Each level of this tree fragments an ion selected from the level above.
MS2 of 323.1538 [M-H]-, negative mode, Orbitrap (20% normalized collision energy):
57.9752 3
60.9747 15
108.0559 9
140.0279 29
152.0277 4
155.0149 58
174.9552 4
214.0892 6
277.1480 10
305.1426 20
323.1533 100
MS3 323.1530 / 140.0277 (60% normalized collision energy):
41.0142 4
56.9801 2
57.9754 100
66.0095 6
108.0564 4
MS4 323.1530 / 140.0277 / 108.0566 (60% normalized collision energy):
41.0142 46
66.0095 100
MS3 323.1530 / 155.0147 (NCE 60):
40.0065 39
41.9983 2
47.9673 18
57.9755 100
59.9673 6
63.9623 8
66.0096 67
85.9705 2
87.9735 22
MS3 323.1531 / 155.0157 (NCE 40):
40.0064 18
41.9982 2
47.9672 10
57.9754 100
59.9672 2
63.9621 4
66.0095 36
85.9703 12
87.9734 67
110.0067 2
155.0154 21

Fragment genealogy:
C15H23N4O2S-, minus C10H17NO2 gives C5H6N3S-, minus S gives C5H6N3-
C15H23N4O2S-, minus C10H18NO gives C5H5N3OS-
Q: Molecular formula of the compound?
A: C15H24N4O2S
Q: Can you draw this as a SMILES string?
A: C1(NC(=O)C[S+]([O-])c2n[nH]c(C3CC3)n2)CCCC(C)C1C
